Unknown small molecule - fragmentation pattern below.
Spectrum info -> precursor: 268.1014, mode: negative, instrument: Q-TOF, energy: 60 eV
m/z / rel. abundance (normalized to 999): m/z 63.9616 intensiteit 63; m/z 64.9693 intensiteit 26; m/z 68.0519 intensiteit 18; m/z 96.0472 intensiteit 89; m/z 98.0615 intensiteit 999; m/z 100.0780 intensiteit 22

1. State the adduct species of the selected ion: [M-H]-
2. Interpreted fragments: 98.0615 C5H8NO-; 63.9616 O2S-
3. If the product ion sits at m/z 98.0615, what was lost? C8H10O2S
4. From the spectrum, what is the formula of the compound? C13H19NO3S
5. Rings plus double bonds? 5
6. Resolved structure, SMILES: O=S(=O)(CCc1ccccc1)NC1CCCC1O
